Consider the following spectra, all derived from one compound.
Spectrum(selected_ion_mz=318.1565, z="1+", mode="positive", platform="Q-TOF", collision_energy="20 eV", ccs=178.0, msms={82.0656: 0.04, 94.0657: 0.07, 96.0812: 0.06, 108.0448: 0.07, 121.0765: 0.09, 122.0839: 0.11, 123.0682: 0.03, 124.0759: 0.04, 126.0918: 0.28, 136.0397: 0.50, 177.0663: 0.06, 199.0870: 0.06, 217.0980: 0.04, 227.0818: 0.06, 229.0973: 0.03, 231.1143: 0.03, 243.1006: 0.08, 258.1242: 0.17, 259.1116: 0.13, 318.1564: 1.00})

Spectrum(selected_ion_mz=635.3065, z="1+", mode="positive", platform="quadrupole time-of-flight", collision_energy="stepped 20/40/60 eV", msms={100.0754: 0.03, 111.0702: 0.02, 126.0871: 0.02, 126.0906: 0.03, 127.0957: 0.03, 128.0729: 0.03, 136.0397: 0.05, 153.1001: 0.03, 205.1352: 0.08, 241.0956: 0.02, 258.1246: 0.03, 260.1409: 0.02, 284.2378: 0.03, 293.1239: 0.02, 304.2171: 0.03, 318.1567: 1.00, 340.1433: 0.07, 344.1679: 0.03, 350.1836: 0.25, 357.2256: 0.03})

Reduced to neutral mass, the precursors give 317.1492 from 318.1565 as [M+H]+, 317.1496 from 635.3065 as [2M+H]+.
Predicted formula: C15H19N5O3
Main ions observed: from the [2M+H]+ precursor, 136.0397 C7H6NO2+
Resolved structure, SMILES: COC1CN(C(=O)c2cc(C)nc(O)c2)CC1c1cn(C)nn1
